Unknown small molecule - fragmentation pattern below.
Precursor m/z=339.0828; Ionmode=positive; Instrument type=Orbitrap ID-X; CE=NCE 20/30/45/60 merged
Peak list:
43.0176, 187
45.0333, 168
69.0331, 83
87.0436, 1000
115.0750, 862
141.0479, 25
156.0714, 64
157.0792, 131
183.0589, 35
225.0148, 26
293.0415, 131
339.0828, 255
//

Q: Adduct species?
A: [M+H]+
Q: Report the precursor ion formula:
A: C15H19N2O3S2+
Q: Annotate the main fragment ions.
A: 115.0750 C6H11O2+; 87.0436 C4H7O2+; 43.0176 C2H3O+
Q: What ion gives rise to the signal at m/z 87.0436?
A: C4H7O2+
Q: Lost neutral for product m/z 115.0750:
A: C9H8N2OS2
Q: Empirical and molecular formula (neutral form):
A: C15H18N2O3S2
Q: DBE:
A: 8
Q: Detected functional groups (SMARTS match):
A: ester; thioether; thiophene; pyrimidine
Q: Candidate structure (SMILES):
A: CCOC(=O)CCCSc1nc2sc3c(c2c(=O)[nH]1)CCC3
